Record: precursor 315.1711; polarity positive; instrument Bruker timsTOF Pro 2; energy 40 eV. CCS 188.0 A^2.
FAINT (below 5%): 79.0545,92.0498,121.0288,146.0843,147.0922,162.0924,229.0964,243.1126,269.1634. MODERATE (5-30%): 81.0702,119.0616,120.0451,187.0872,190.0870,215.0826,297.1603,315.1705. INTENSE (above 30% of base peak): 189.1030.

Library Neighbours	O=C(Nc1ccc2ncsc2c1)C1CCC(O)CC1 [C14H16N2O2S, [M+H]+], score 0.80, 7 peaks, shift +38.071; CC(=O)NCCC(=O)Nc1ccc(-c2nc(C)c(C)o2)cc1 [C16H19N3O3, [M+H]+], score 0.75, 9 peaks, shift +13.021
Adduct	[M+H]+
Neutral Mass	314.1630
Formula	C18H22N2O3
Fragments	297.1603 C18H21N2O2+; 243.1126 C14H15N2O2+; 215.0826 C12H11N2O2+; 190.0870 C11H12NO2+; 189.1030 C11H13N2O+; 187.0872 C11H11N2O+; 120.0451 C7H6NO+; 81.0702 C6H9+
Smiles	Cc1nc(-c2ccc(NC(=O)C3CCC(O)CC3)cc2)oc1C
Name	N-[4-(4,5-dimethyl-1,3-oxazol-2-yl)phenyl]-4-hydroxycyclohexane-1-carboxamide
